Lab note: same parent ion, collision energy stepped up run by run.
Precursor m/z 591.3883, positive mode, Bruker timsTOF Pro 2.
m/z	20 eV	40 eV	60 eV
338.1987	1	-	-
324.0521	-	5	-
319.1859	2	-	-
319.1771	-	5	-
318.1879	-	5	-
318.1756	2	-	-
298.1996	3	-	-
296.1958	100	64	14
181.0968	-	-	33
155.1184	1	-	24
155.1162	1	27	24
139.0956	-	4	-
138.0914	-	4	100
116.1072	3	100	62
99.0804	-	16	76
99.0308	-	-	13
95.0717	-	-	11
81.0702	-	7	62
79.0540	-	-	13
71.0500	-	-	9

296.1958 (C15H26N3O3+) dominates at low energy and 138.0914 (C8H12NO+) at high energy.
Which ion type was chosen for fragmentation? [2M+H]+. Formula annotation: C15H25N3O3. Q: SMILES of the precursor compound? Cc1noc(C)c1C(C)CNC(=O)NC1CCCOCC1. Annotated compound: 3-[2-(3,5-dimethyl-1,2-oxazol-4-yl)propyl]-1-(oxepan-4-yl)urea.
